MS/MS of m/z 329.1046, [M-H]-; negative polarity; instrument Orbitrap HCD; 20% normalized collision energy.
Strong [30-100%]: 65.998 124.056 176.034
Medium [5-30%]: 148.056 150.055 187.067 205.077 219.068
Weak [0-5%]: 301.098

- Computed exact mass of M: 330.1128
- Molecular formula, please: C16H15FN4O3
- Note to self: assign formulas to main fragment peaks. 124.056 C7H7FN-
- Elucidated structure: o1cccc1C(O)Cn1cc(C(=O)Nc2cccc(F)c2C)nn1
